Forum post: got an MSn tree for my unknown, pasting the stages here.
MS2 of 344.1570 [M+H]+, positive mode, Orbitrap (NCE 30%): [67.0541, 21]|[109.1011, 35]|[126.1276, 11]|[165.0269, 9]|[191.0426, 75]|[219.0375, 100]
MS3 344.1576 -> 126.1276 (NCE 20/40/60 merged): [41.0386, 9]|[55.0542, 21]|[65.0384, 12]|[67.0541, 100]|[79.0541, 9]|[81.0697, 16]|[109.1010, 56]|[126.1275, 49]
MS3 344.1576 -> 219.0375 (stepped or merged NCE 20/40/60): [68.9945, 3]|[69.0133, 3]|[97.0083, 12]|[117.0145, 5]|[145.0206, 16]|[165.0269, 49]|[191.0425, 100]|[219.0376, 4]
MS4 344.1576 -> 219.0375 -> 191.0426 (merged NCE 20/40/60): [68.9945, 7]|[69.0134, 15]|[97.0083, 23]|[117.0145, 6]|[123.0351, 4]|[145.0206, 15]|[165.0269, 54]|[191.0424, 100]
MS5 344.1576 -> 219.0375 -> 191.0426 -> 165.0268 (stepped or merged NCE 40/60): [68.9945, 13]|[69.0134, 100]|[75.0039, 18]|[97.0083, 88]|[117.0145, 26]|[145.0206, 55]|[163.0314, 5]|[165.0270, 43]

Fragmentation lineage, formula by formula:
C16H21F3N3O2+ -(C8H5F3N2O2)-> C8H16N+
C16H21F3N3O2+ -(C8H15N)-> C8H6F3N2O2+ -(CO)-> C7H6F3N2O+ -(C2H2)-> C5H4F3N2O+
Provide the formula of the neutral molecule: C16H20F3N3O2. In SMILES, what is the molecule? CC(C(=O)NCCC1=CCCCC1)n1nc(C(F)(F)F)ccc1=O.
